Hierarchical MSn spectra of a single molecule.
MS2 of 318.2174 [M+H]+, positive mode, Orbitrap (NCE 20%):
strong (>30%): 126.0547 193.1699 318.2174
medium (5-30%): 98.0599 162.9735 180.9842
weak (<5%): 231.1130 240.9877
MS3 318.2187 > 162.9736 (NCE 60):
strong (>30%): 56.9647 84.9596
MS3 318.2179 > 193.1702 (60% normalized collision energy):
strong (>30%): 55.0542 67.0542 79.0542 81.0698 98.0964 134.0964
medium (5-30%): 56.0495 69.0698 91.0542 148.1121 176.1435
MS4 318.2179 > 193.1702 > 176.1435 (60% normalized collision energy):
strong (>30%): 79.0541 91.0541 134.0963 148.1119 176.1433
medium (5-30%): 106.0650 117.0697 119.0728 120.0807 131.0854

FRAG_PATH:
C18H28N3O2+ -(C6H7NO2)-> C12H21N2+ -(H3N)-> C12H18N+
So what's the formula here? C18H27N3O2. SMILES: O=C1CCCN1CC(=O)N1N=C2CCCCC2C12CCCCC2.
